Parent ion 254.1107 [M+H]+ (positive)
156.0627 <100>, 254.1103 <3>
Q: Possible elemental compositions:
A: C14H17ClFN (+0.3 ppm), C7H19N5OS2 (+1.3 ppm), C12H13F2N3O (+3.0 ppm), C12H16FN3S (-5.8 ppm), C8H20N3O2PS (+8.1 ppm); 11 CHNOPSFCl formulas within 10 ppm
Q: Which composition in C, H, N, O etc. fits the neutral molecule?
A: C12H13F2N3O
Q: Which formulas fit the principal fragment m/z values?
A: 156.0627 C8H8F2N+
Q: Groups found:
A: amide; aniline nitrogen; nitrile; benzene ring; aryl fluoride
Q: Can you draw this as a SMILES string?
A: C(CC#N)NC(=O)CN(C)c1c(F)cccc1F
Q: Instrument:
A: Bruker timsTOF Pro 2
Q: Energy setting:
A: 20 eV
Q: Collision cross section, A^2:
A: 150.5
